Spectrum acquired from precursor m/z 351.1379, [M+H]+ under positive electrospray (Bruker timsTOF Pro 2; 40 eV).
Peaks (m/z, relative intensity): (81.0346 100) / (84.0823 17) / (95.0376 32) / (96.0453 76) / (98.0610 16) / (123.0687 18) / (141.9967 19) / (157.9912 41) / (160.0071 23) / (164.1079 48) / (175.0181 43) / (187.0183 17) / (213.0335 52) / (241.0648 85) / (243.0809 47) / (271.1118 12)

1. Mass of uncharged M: 350.1300
2. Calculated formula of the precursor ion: C17H23N2O4S+
3. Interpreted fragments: 243.0809 C10H15N2O3S+; 241.0648 C10H13N2O3S+; 164.1079 C10H14NO+; 160.0071 C5H6NO3S+; 157.9912 C5H4NO3S+; 96.0453 C5H6NO+; 95.0376 C5H5NO+; 81.0346 C5H5O+
4. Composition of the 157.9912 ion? C5H4NO3S+
5. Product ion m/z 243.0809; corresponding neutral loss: C7H8O
6. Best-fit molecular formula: C17H22N2O4S
7. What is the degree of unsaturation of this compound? 8
8. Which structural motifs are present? sulfonamide; pyridine; furan
9. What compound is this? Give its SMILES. CCOc1ccc(S(=O)(=O)N(Cc2ccco2)C2CCCC2)cn1
